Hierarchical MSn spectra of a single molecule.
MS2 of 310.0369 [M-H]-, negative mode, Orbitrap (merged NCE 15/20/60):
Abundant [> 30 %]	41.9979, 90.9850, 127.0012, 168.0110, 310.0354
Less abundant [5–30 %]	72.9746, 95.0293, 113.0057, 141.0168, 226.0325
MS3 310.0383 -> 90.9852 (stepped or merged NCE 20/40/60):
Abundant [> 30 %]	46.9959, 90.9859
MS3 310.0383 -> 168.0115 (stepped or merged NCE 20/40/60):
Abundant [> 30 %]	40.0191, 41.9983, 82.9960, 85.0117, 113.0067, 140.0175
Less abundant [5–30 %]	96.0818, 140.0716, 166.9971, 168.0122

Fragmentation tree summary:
C14H13FNO2S2- -(C7H7FS)-> C7H6NO2S-
formula	C14H14FNO2S2
smiles	c1cc(SCC(=O)NCC(O)c2ccsc2)ccc1F
